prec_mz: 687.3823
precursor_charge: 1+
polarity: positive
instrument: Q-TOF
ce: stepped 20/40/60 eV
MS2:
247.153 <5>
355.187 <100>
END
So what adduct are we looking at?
[2M+Na]+
Q: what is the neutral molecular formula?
C16H24N6O2
Can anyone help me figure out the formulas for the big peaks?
247.153 C11H20N4NaO+
Give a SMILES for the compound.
CCN1CCOC(CNC(=O)Cc2ccn[nH]2)C1c1nccn1C
